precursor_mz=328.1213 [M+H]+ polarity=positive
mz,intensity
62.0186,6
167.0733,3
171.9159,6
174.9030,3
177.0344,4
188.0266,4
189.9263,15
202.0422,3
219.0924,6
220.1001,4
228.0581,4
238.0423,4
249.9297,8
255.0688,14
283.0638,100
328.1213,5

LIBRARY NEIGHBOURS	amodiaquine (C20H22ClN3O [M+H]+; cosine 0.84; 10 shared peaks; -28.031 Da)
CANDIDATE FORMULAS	C10H20Cl2FN7 (-0.3 ppm), C18H18ClN3O (+0.6 ppm), C13H15F2N5O3 (-0.8 ppm), C10H22ClN5O3S (+2.6 ppm); 23 CHNOPSFCl formulas within 5 ppm
FORMULA	C18H18ClN3O
CLASS	Quinolines and derivatives / Aminoquinolines and derivatives
NAME	desethylamodiaquine
SMILES	CCNCc1cc(Nc2ccnc3cc(Cl)ccc23)ccc1O
INSTRUMENT	Orbitrap ID-X
COLLISION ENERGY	stepped or merged NCE 20/30/60
